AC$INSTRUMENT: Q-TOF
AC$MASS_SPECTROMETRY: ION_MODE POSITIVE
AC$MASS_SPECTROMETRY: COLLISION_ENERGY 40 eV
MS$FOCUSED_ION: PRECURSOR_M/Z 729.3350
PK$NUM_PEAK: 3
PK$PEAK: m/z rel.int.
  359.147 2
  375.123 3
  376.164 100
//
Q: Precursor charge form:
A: [2M+Na]+
Q: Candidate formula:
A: C20H23N3O3
